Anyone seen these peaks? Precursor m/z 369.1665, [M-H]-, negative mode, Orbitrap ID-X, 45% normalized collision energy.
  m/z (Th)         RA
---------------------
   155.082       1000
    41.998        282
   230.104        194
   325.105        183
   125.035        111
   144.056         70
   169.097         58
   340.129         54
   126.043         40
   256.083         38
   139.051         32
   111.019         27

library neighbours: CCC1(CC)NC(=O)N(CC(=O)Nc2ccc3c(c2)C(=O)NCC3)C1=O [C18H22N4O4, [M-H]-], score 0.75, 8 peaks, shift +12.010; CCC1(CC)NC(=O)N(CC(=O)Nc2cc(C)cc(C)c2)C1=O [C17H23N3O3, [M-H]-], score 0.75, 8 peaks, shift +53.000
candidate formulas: C17H26N2O7 (-0.6 ppm), C13H23ClN10O (-1.9 ppm), C18H22N6O3 (-4.2 ppm), C16H29F2O5P (+4.6 ppm), C20H25F3O3 (-4.9 ppm); 41 CHNOPSFCl formulas within 5 ppm
formula: C18H22N6O3
fragments: 340.129 C16H16N6O3-; 325.105 C15H13N6O3-; 230.104 C11H12N5O-; 169.097 C8H13N2O2-; 155.082 C7H11N2O2-; 144.056 C8H6N3-; 125.035 C5H5N2O2-; 41.998 CNO-
diagnostic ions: 41.998 = cyanate
smiles: CCC1(CC)NC(=O)N(CC(=O)NCc2ccnc(-n3ccnc3)c2)C1=O
